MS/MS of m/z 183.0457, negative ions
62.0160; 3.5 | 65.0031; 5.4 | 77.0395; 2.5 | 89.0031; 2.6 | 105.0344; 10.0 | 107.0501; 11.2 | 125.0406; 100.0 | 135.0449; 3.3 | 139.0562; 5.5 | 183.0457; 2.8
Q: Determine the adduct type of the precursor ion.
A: [M-H]-
Q: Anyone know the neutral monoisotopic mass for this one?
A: 184.0536
Q: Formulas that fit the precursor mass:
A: C5H8N6S (-0.8 ppm), C4H10ClFN4O (+1.4 ppm), C7H11F3S (-2.1 ppm), C6H14Cl2N2 (-2.3 ppm), C9H9FO3 (-3.2 ppm); 6 CHNOPSFCl formulas within 5 ppm
Q: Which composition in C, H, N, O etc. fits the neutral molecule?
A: C9H9FO3
Q: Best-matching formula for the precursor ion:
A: C9H8FO3-
Q: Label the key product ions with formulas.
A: 125.0406 C7H6FO-, 107.0501 C7H7O-, 105.0344 C7H5O-
Q: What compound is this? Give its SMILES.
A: Cc1ccc(F)c(OCC(=O)O)c1
Q: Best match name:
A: 2-(2-fluoro-5-methylphenoxy)acetic acid
Q: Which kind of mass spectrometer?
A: Orbitrap ID-X, MSn scans merged into one pseudo-MS2
Q: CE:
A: merged NCE 15/20/40/60
